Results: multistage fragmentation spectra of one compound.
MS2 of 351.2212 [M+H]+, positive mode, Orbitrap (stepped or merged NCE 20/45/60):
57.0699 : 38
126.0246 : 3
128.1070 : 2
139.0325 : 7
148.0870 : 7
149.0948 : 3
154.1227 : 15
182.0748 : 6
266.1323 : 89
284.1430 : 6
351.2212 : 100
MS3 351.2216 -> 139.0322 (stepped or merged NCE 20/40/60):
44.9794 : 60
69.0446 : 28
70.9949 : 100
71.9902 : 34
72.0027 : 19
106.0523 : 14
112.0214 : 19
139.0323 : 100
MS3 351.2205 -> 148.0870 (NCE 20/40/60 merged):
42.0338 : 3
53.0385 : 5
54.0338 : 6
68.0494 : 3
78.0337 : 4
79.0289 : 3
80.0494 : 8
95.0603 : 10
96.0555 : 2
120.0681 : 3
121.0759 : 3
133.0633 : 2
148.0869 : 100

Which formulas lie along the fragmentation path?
C18H31N4OS+ -(C12H24N2O)-> C6H7N2S+
Which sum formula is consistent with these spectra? C18H30N4OS
Output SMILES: CC(C)(C)C(=O)N1CCN(c2nc(CN3CCCCC3)cs2)CC1
Which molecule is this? 2,2-DIMETHYL-1-(4-{4-[(PIPERIDIN-1-YL)METHYL]-1,3-THIAZOL-2-YL}PIPERAZIN-1-YL)PROPAN-1-ONE
